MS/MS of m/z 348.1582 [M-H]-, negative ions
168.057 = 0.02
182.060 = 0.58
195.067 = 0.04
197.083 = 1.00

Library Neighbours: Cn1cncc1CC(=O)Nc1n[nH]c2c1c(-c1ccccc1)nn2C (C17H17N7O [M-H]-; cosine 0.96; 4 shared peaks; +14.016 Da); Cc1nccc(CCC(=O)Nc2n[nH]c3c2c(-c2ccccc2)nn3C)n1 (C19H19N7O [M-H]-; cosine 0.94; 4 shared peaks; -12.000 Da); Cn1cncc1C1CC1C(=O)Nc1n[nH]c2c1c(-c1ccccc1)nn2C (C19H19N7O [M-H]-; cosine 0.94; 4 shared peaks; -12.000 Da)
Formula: C18H19N7O
Smiles: Cn1cncc1CCC(=O)Nc1n[nH]c2c1c(-c1ccccc1)nn2C
Instrument: Bruker timsTOF Pro 2
Collision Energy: 40 eV
Ccs: 191.1
